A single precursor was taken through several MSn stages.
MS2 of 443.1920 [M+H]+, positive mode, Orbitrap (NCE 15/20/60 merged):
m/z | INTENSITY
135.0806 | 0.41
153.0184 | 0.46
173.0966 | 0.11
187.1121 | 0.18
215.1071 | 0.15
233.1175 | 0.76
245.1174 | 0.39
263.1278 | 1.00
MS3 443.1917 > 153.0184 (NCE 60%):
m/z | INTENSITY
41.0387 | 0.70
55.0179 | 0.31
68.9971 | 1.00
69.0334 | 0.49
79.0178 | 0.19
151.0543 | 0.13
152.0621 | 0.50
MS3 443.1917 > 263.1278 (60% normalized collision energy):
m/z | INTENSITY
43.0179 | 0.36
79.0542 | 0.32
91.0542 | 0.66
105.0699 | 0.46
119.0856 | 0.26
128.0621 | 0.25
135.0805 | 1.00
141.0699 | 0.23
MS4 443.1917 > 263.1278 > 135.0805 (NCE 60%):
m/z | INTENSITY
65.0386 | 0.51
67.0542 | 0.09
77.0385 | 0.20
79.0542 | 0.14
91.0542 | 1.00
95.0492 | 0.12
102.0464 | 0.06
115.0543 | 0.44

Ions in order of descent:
C21H31O10+ -(C6H12O6)-> C15H19O4+ -(C6H8O3)-> C9H11O+
formula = C21H30O10
class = Prenol lipids / Sesquiterpenoids
smiles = O1C(CO)C(O)C(O)C(O)C1OCC1(C)CC(=O)C=C(C)C1(O)C=CC(C)=CC(=O)O
